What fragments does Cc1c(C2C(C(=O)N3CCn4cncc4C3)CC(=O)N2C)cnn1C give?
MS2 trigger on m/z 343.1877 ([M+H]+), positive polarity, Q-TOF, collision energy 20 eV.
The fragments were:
122.0716 19 C6H8N3+
124.0874 31 C6H10N3+
150.0671 3 C7H8N3O+
192.1133 7 C10H14N3O+
220.1082 37 C11H14N3O2+
222.1244 8 C11H16N3O2+
247.1198 20 C12H15N4O2+
343.1884 100 C17H23N6O2+
CCS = 182.1
